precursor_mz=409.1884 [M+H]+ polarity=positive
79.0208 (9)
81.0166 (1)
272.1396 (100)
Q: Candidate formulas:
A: C21H32Cl2F2O (+3.2 ppm), C22H24N4O4 (+3.4 ppm), C18H30ClFN2O5 (-3.9 ppm), C17H30F2N4OS2 (-4.4 ppm); 60 CHNOPSFCl formulas within 5 ppm
Q: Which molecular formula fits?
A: C22H24N4O4
Q: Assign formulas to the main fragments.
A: 272.1396 C15H18N3O2+
Q: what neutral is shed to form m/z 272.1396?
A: C7H7NO2
Q: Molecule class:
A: Organoheterocyclic compounds > Pyridopyrimidines
Q: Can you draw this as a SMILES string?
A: Cc1cc(C(C)Nc2ccccc2C(=O)O)c2nc(N3CCOCC3)cc(=O)n2c1
Q: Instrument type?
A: Orbitrap ID-X
Q: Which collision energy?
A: 20% (normalized)
